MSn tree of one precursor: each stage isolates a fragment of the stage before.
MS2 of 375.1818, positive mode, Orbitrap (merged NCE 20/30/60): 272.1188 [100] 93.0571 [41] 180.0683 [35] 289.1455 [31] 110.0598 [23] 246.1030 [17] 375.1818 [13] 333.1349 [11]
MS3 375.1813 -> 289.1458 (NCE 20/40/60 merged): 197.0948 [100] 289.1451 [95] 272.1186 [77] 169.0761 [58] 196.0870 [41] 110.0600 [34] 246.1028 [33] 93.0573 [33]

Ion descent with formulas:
C22H23N4O2+ -(C4H6O2)-> C18H17N4+
- What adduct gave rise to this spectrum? [M+H]+
- Write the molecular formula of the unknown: C22H22N4O2
- Predicted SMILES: n1(Cc2ccccn2)c2c(c3cc(C#N)ccc31)CC(NC(=O)OC(C)C)C2
